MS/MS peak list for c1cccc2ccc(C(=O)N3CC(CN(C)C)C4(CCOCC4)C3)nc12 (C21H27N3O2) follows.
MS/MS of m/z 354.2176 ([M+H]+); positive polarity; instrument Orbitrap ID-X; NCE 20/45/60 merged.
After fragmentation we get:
strong (>30%): 58.065 [C3H8N+] 146.060 [C9H8NO+] 354.217 [C21H28N3O2+]
medium (5-30%): 128.049 [C9H6N+] 174.055 309.160 [C19H21N2O2+]
weak (<5%): 158.060 [C10H8NO+] 185.071 [C11H9N2O+] 225.160 [C12H21N2O2+]
